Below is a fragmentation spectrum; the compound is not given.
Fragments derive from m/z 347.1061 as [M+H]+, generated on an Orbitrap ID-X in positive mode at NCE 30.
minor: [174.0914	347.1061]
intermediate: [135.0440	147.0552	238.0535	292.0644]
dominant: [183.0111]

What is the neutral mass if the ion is [M+H]+? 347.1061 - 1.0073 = 346.0988 Da.
Of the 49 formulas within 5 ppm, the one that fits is C17H18N2O4S (+0.3 ppm, RDBE 10).
Which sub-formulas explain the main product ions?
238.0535 C11H12NO3S+, loss of C6H7NO
183.0111 C8H7O3S+, loss of C9H12N2O
147.0552 C8H7N2O+, loss of C9H12O3S
Fragment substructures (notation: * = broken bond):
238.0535 *C1CN(S(=O)(=O)c2ccc3c(c2)CCO3)C1
183.0111 *S(=O)(=O)c1ccc2c(c1)CCO2
147.0552 *c1cc(OC2CN(*)C2)ccn1
The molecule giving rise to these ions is Cc1cc(OC2CN(S(=O)(=O)c3ccc4c(c3)CCO4)C2)ccn1 (C17H18N2O4S).
